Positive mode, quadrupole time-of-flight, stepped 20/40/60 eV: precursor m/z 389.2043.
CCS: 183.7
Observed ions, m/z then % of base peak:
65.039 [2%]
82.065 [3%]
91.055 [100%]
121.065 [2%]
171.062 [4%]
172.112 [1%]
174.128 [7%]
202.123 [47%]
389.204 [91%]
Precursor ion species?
[M+H]+
Which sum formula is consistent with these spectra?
C22H26F2N2O2
Enter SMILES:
O=C(NCCc1ccc(OC(F)F)cc1)C1CCN(Cc2ccccc2)CC1
